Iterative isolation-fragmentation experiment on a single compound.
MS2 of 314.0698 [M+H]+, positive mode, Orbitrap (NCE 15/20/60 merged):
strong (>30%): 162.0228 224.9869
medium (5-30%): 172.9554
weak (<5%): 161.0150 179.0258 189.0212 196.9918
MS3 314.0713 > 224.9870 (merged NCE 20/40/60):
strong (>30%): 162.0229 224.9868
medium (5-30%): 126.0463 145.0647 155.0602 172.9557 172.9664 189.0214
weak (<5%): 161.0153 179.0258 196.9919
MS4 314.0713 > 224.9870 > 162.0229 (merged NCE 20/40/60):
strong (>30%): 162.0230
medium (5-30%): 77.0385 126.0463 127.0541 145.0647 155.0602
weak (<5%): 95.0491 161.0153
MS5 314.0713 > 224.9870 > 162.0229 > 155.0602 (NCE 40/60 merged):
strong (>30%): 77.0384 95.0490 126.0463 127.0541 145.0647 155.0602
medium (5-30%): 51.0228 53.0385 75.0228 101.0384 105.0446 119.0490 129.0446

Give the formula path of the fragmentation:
C15H18Cl2NO2+ -(C4H11NO)-> C11H7Cl2O+ -(CClO)-> C10H7Cl+
1. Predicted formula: C15H17Cl2NO2
2. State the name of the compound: 2-({[5-(2,4-dichlorophenyl)furan-2-yl]methyl}amino)-2-methylpropan-1-ol
3. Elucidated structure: CC(C)(CO)NCc1ccc(-c2ccc(Cl)cc2Cl)o1
